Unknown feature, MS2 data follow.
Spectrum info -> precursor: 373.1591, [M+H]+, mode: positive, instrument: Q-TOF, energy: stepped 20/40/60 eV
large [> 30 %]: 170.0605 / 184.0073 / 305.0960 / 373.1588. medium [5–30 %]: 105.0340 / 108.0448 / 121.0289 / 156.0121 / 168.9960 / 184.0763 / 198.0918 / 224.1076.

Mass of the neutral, [M+H]+ basis: 373.1591 - 1.0073 = 372.1518 Da
Accurate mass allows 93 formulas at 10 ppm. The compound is C20H24N2O3S (+2.8 ppm, 10 rings plus double bonds).
Fragment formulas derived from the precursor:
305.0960 C15H17N2O3S+, loss of C5H8
224.1076 C15H14NO+, loss of C5H11NO2S
184.0073 C7H6NO3S+, loss of C13H19N
156.0121 C6H6NO2S+, loss of C14H19NO
105.0340 C7H5O+, loss of C13H20N2O2S; benzoyl
Which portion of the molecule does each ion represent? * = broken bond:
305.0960 *NS(=O)(=O)c1cccc(C(=O)Nc2cccc(C)c2C)c1
224.1076 *c1cccc(C(=O)Nc2cccc(C)c2C)c1
156.0121 *NS(=O)(=O)c1cccc(*)c1
105.0340 *C(=O)c1cccc(*)c1
Structure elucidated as c1cc(C)c(C)c(NC(=O)c2cccc(S(=O)(=O)NC3CCCC3)c2)c1; its formula is C20H24N2O3S.
